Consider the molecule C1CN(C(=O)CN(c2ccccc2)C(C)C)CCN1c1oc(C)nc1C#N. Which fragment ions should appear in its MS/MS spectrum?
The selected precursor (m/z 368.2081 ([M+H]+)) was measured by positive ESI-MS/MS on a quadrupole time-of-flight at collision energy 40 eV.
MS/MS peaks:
# large
106.0656 [C7H8N+]
# medium
148.1126 [C10H14N+]	193.1088 [C9H13N4O+]
# small
77.0387 [C6H5+]	79.0541 [C6H7+]
Collision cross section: 186.3
